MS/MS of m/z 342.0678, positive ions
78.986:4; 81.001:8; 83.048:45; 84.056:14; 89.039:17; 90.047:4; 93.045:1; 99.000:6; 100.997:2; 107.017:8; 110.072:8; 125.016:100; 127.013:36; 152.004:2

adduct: [M+H]+
neutral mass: 341.0601
candidate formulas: C14H16ClN3O3S (+1.3 ppm), C13H13F2N5S2 (+7.3 ppm), C9H18F3NO5S2 (+7.8 ppm); 104 CHNOPSFCl formulas within 10 ppm
formula: C14H16ClN3O3S
diagnostic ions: 125.016 = chlorobenzyl
rdbe: 8
smiles: CS(=O)(=O)CCn1ccc(NC(=O)Cc2cccc(Cl)c2)n1
instrument: Bruker timsTOF Pro 2
collision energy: 60 eV
ccs: 179.5
